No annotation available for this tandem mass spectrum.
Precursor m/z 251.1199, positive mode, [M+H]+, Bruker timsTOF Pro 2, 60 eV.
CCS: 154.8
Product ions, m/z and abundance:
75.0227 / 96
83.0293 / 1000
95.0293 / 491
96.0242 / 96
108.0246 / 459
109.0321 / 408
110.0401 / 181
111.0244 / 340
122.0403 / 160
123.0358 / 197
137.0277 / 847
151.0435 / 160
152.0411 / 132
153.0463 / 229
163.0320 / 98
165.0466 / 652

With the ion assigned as [M+H]+, the free molecule has mass 251.1199 - 1.0073 = 250.1126.
Of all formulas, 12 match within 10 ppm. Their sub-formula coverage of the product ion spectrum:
C6H15FN8S +0.7 ppm, 58%
C13H15FN2O2 +3.5 ppm, 98%
C8H16ClFN6 +6.9 ppm, 60%
C6H12F2N8O +9.6 ppm, 84%
On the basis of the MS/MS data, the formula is C13H15FN2O2 (+3.5 ppm; 7 rings and double bonds).
Major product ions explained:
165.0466 C8H6FN2O+, loss of C5H10O
163.0320 C8H4FN2O+, loss of C5H12O
153.0463 C7H6FN2O+, loss of C6H10O
137.0277 C7H4FNO+, loss of C6H12NO
123.0358 C6H4FN2+, loss of C7H12O2
110.0401 C6H5FN+, loss of C7H11NO2
109.0321 C6H4FN+, loss of C7H12NO2
108.0246 C6H3FN+, loss of C7H13NO2
Annotation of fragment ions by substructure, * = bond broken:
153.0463 *N(*)c1nc2ccc(F)cc2o1
137.0277 *c1nc2ccc(F)cc2o1
The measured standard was 1-(6-fluoro-1,3-benzoxazol-2-yl)-3-methylpiperidin-4-ol (C13H15FN2O2), SMILES CC1CN(c2nc3ccc(F)cc3o2)CCC1O.
